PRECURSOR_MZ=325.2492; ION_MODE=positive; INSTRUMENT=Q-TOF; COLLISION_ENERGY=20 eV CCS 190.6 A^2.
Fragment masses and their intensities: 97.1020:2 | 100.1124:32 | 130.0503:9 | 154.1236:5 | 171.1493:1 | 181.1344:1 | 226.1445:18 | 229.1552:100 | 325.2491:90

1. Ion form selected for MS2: [M+H]+
2. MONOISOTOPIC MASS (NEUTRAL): 324.2413
3. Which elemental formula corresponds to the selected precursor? C18H33N2O3+
4. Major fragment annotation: 229.1552 C11H21N2O3+, 226.1445 C12H20NO3+, 154.1236 C9H16NO+, 130.0503 C5H8NO3+, 100.1124 C6H14N+
5. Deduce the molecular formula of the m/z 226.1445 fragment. C12H20NO3+
6. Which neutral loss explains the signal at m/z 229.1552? C7H12
7. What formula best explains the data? C18H32N2O3
8. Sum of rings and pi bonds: 4
9. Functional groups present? amide
10. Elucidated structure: CC1CCCC(OCC(=O)NCCC(=O)N2CCCCCC2)C1
